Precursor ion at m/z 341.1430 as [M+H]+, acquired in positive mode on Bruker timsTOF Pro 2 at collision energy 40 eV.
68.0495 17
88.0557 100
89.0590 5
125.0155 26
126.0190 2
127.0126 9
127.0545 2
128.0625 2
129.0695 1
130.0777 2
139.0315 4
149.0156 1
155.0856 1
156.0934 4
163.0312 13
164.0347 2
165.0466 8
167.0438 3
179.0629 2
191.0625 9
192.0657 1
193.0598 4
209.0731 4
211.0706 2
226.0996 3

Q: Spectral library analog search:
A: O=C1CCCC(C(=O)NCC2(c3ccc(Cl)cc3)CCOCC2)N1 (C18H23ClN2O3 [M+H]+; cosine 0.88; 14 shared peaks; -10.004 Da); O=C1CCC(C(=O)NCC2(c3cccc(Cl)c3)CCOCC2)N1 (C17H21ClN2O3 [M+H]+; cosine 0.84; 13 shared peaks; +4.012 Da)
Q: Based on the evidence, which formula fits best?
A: C17H22ClFN2O2
Q: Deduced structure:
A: O=C(NCC1(c2ccccc2Cl)CCOCC1)C1CC(F)CN1
